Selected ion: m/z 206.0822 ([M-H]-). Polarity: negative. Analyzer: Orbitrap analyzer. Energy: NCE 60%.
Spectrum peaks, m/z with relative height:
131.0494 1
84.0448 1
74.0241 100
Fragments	74.0241 C2H4NO2-
Formula	C11H13NO3
Rdbe	6
Class	Carboxylic acids and derivatives
Smiles	O=C(O)CNC(=O)CCc1ccccc1
Name	Phenylpropionylglycine
